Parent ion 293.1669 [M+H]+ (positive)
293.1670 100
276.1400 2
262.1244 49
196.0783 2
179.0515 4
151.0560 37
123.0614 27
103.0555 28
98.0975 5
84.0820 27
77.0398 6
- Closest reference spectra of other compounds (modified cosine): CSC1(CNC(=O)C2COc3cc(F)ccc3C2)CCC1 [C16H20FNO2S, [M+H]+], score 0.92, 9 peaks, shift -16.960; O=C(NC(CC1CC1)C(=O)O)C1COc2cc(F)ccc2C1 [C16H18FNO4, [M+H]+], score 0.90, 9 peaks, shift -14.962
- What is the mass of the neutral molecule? 292.1587
- Formula: C16H21FN2O2
- Write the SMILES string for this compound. CN(C(=O)C1COc2cc(F)ccc2C1)C1(CN)CCC1
- Instrument: Bruker timsTOF Pro 2
- CE: 20/40/60 eV combined
- CCS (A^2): 166.5
